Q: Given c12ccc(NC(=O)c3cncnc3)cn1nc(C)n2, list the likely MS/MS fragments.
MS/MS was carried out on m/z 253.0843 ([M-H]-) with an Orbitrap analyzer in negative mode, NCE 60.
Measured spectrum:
m/z | abundance % | Annotation
---: | ---: | ---:
173.0462 | 6 | C8H5N4O-
130.0167 | 2 | 
123.0195 | 3 | 
122.0355 | 6 | C5H4N3O-
79.0296 | 100 | C4H3N2-
77.0140 | 4 | C4HN2-
50.0031 | 2 | 
41.9981 | 15 | CNO-
